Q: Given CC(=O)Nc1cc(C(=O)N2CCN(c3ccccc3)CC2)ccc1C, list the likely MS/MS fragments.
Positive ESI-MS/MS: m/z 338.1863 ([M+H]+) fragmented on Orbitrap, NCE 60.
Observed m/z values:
strong (>30%): 79.054 [C6H7+] 106.065 [C7H8N+] 107.049 148.075 [C9H10NO+] 176.070 [C10H10NO2+]
medium (5-30%): 95.049 120.080 [C8H10N+] 166.086
